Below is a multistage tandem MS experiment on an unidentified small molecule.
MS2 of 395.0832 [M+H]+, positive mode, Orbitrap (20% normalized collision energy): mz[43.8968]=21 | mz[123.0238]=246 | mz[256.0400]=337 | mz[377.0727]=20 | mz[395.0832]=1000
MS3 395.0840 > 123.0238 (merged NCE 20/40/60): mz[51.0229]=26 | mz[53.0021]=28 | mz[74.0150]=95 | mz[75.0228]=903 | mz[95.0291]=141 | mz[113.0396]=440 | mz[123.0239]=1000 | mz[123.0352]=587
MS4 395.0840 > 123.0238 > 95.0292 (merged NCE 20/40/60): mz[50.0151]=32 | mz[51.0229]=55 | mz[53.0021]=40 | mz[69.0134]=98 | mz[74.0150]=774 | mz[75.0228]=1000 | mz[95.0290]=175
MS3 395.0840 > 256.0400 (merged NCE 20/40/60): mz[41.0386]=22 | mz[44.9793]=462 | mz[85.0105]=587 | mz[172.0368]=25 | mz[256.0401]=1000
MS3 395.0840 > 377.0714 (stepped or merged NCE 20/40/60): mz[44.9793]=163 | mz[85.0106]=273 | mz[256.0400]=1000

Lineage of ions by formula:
C19H15F4N2OS+ -(C12H11F3N2S)-> C7H4FO+ -(CO)-> C6H4F+
C19H15F4N2OS+ -(C7H6FNO)-> C12H9F3NS+
C19H15F4N2OS+ -(H2O)-> C19H13F4N2S+
1. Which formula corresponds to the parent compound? C19H14F4N2OS
2. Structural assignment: O=C(NCCc1csc(-c2ccc(C(F)(F)F)cc2)n1)c1ccc(F)cc1
